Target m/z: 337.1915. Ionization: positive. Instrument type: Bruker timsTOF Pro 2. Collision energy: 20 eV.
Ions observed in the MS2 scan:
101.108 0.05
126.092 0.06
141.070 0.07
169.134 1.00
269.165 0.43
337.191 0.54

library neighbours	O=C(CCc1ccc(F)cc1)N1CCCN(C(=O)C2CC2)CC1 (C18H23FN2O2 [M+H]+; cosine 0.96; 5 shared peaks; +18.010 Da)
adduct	[M+H]+
candidate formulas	C21H24N2O2 (+1.3 ppm), C18H28ClF3 (+3.2 ppm), C13H28N4O4S (+3.3 ppm); 32 CHNOPSFCl formulas within 10 ppm
formula	C21H24N2O2
fragments	269.165 C17H21N2O+; 169.134 C9H17N2O+; 141.070 C11H9+
name	1-(4-cyclopropanecarbonyl-1,4-diazepan-1-yl)-2-(naphthalen-1-yl)ethan-1-one
smiles	O=C(Cc1cccc2ccccc12)N1CCCN(C(=O)C2CC2)CC1
